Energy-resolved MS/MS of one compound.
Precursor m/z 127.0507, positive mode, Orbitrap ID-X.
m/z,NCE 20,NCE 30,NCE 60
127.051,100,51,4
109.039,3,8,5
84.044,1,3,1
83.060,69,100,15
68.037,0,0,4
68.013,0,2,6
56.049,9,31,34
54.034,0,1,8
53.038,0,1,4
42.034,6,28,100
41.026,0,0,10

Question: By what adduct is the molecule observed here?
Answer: [M+H]+
Question: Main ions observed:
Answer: 83.060 C4H7N2+
Question: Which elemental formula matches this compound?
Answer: C5H6N2O2
Question: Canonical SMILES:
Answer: Cc1[nH]ncc1C(=O)O
